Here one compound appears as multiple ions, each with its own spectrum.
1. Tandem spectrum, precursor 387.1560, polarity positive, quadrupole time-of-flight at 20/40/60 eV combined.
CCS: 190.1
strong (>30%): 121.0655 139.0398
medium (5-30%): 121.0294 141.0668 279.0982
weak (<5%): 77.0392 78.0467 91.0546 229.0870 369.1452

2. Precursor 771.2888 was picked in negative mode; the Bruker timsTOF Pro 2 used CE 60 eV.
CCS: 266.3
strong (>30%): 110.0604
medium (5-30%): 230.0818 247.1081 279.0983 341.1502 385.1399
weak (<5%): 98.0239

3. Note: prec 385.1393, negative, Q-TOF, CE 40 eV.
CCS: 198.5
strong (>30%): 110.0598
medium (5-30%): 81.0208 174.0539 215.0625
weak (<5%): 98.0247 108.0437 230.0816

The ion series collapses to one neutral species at 386.1487 from 387.1560 as [M+H]+; 386.1480 from 771.2888 as [2M-H]-; 386.1466 from 385.1393 as [M-H]-.
Q: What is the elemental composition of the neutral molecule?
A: C20H22N2O6
Q: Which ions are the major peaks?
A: from the [M-H]- precursor, 110.0598 C6H8NO-, 108.0437 C6H6NO-, 98.0247 C4H4NO2-
Q: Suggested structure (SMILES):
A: COc1ccc(CN2CC(C(=O)NCc3cc(C(=O)O)c(C)o3)CC2=O)cc1
Q: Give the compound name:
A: 5-[({1-[(4-methoxyphenyl)methyl]-5-oxopyrrolidin-3-yl}formamido)methyl]-2-methylfuran-3-carboxylic acid
